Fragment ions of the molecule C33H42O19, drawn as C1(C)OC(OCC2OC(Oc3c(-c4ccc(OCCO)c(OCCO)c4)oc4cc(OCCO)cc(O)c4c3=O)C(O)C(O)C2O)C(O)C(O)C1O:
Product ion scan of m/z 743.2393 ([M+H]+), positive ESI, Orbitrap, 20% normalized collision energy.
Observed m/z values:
71.049 128 C4H7O+
85.028 288 C4H5O2+
129.054 190 C6H9O3+
145.049 25 C6H9O4+
147.065 34 C6H11O4+
435.128 999 C21H23O10+
